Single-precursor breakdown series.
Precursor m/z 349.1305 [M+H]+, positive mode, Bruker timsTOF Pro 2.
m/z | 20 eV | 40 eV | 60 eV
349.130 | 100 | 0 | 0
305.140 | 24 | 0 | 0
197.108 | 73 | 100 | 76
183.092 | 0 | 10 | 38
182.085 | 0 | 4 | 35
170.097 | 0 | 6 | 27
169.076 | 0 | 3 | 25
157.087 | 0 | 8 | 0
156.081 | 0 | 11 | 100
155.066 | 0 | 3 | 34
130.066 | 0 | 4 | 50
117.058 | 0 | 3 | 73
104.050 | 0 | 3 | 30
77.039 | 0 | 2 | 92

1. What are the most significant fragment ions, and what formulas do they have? 305.140 C18H17N4O+; 197.108 C13H13N2+; 183.092 C12H11N2+; 182.085 C12H10N2+; 169.076 C11H9N2+; 104.050 C7H6N+; 77.039 C6H5+
2. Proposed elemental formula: C19H16N4O3
3. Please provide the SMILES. O=c1oc(-c2ccco2)nn1Cc1nn(-c2ccccc2)c2c1CCC2
